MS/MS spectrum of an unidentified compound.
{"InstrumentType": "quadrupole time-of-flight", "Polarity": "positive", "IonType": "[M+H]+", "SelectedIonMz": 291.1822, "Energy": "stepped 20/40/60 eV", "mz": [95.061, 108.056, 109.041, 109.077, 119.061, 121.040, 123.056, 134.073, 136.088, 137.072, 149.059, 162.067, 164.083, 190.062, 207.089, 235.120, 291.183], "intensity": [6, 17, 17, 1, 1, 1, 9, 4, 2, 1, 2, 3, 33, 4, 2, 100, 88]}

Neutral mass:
290.1743
What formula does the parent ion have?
C15H23N4O2+
Write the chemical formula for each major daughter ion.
235.120 C11H15N4O2+, 190.062 C9H8N3O2+, 164.083 C8H10N3O+, 162.067 C8H8N3O+, 134.073 C7H8N3+, 123.056 C6H7N2O+
What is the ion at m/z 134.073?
C7H8N3+
Neutral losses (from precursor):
C4H8 (butene) to 235.120
Deduce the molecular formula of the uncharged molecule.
C15H22N4O2
Calc. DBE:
7
Annotated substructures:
amide; pyrazole
Assigned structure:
CCN(C(=O)c1oc(-c2cnn(C)c2)nc1C)C(C)(C)C
